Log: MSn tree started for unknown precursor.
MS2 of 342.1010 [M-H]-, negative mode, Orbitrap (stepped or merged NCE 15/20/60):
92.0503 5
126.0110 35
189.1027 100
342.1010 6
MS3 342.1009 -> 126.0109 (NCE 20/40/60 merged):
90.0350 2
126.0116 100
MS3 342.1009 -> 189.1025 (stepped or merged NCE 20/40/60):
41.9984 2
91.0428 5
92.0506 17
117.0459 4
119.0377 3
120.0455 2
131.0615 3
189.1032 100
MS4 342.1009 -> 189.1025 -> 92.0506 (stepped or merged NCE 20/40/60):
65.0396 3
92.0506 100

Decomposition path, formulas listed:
C18H17ClN3O2- -(C12H12N2O2)-> C6H5ClN-
C18H17ClN3O2- -(C7H4ClNO)-> C11H13N2O- -(C5H7NO)-> C6H6N-
{"formula": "C18H18ClN3O2", "smiles": "O=C(Nc1ccc(C(=O)N2CCCC2)cc1)Nc1cccc(Cl)c1"}
